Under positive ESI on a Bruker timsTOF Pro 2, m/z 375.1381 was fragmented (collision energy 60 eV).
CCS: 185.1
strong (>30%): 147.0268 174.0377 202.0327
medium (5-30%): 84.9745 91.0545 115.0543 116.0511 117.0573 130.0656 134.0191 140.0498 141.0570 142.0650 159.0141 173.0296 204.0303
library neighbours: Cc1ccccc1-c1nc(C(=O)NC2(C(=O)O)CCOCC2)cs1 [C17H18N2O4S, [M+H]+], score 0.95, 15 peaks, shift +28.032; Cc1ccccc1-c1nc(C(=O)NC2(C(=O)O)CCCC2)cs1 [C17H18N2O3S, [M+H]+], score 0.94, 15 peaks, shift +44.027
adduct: [M+H]+
neutral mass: 374.1300
candidate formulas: C19H22N2O4S (+2.1 ppm), C24H19FO3 (-2.7 ppm), C11H21ClF2N6O4 (+7.3 ppm), C16H23F5O2S (-8.2 ppm); 116 CHNOPSFCl formulas within 10 ppm
formula: C19H22N2O4S
smiles: Cc1ccccc1-c1nc(C(=O)N(CCC(=O)O)CC2CCCO2)cs1
name: 3-{1-[2-(2-methylphenyl)-1,3-thiazol-4-yl]-N-[(oxolan-2-yl)methyl]formamido}propanoic acid
